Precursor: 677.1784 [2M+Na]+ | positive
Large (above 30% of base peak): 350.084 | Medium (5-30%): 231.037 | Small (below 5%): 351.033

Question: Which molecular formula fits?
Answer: C13H12F3N5O2
Question: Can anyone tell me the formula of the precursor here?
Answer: C26H24F6N10NaO4+
Question: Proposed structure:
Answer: O=C1C(n2nnn(-c3ccccc3)c2=O)CCN1CC(F)(F)F
Question: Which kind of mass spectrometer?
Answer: Bruker timsTOF Pro 2
Question: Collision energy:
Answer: 40 eV
Question: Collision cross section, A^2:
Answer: 231.9
